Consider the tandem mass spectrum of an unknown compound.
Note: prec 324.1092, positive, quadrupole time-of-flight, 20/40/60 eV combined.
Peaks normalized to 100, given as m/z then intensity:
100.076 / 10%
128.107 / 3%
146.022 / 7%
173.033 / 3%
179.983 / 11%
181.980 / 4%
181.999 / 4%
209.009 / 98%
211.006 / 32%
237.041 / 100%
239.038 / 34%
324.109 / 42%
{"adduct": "[M+H]+", "formula": "C13H17ClF3N3O", "groups": "tertiary amine, aniline nitrogen, pyridine, morpholine, trifluoromethyl, aryl chloride", "smiles": "c1c(C(F)(F)F)cnc(NCCCN2CCOCC2)c1Cl", "name": "3-chloro-N-[3-(morpholin-4-yl)propyl]-5-(trifluoromethyl)pyridin-2-amine"}
